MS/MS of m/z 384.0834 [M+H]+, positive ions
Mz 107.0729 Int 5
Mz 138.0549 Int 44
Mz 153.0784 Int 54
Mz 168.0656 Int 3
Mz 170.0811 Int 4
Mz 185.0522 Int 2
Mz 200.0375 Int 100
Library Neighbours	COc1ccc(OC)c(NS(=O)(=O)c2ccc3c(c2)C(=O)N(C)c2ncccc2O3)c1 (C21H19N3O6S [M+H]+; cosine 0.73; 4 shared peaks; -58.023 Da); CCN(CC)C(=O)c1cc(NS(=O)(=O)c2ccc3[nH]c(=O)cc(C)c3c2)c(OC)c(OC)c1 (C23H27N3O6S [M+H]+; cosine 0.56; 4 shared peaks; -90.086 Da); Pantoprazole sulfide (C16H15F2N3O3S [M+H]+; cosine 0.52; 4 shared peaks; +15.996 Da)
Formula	C16H15F2N3O4S
Rdbe	10
Smiles	COc1ccnc(C[S+]([O-])c2nc3ccc(OC(F)F)cc3[nH]2)c1OC
Name	pantoprazole
Instrument	Orbitrap ID-X
Collision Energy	NCE 20%
